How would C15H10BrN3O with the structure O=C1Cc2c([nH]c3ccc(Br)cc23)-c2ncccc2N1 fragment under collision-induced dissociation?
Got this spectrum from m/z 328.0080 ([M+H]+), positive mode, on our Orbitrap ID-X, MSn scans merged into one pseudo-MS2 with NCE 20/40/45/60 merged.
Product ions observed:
strong (>30%): 220.087 328.008
medium (5-30%): 166.065 219.079 221.095 248.082 249.090 300.013
